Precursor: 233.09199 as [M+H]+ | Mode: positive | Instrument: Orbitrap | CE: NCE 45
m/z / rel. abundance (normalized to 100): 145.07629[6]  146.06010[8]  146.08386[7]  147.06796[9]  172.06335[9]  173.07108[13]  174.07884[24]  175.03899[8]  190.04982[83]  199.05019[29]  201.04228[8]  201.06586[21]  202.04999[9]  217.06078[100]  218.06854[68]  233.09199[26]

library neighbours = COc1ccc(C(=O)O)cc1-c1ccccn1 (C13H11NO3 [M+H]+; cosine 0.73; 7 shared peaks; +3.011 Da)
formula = C12H12N2O3
fragments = 218.06854 C11H10N2O3+; 217.06078 C11H9N2O3+; 201.06586 C11H9N2O2+; 199.05019 C11H7N2O2+; 174.07884 C10H10N2O+
neutral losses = CH3 (a methyl radical) to 218.06854; CH4O (methanol) to 201.06586
groups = carboxylic acid; methoxy; benzene ring; pyrazole
smiles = O(C)c1ccc(C(=O)O)cc1-c1ccnn1C
